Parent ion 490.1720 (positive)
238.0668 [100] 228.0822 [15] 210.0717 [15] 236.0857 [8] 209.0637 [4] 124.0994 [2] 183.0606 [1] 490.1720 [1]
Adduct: [M+H]+. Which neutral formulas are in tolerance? C18H32Cl2F2N5O2P (+1.7 ppm), C26H33ClNO2PS (-2.2 ppm), C26H24FN5O2S (+2.6 ppm); 158 CHNOPSFCl formulas within 5 ppm. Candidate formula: C26H24FN5O2S. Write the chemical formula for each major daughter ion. 238.0668 C15H9FNO+; 236.0857 C11H14N3OS+; 210.0717 C14H9FN+. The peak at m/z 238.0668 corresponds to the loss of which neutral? C11H16N4OS. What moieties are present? amide, tertiary amine, benzene ring, indole, piperazine, thiazole, aryl fluoride. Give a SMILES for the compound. O=C(c1ccc2c(ccn2-c2ccc(F)cc2)c1)N1CC(N2CCN(C(=O)c3nccs3)CC2)C1. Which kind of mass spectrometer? Orbitrap ID-X. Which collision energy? stepped or merged NCE 20/30/60.
